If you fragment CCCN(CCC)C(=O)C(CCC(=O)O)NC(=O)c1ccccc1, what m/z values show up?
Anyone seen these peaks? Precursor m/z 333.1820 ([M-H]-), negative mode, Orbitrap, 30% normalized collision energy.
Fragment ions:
m/z (Th) | rel_int | label
71.0137 | 242 | C3H3O2-
120.0455 | 293 | C7H6NO-
121.0294 | 999 | 
160.0404 | 530 | C9H6NO2-
188.0715 | 435 | C11H10NO2-
232.0609 | 185 | C12H10NO4-
261.1600 | 402 | C15H21N2O2-
333.1808 | 160 | C18H25N2O4-
